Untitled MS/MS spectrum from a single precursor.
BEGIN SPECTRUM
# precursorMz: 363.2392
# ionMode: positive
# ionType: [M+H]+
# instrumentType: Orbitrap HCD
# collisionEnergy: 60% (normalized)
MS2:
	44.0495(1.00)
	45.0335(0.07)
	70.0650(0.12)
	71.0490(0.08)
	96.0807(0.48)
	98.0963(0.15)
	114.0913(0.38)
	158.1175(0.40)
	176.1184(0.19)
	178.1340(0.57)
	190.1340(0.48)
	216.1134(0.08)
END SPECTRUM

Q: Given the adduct [M+H]+, what is the neutral mass? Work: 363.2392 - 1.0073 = 362.2319 Da.
At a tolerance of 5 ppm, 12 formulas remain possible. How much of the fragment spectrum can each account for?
C19H30N4O3 +0.4 ppm, 100%
C12H30N10OS -1.5 ppm, 71%
C13H31N8O2P +3.2 ppm, 81%
C12H27FN10O2 +4.6 ppm, 81%
Result: C19H30N4O3 explains the most MS/MS signal at +0.4 ppm, RDBE 7.
Fragment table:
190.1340 C11H16N3+, loss of C8H15NO3
178.1340 C10H16N3+, loss of C9H15NO3
176.1184 C10H14N3+, loss of C9H17NO3
158.1175 C8H16NO2+, loss of C11H15N3O
114.0913 C6H12NO+, loss of C13H19N3O2
96.0807 C6H10N+, loss of C13H21N3O3
44.0495 C2H6N+, loss of C17H25N3O3
The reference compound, O=C(CN1CCC(OCCO)CC1)Nc1ccc(N2CCCCC2)nc1, has the formula C19H30N4O3.
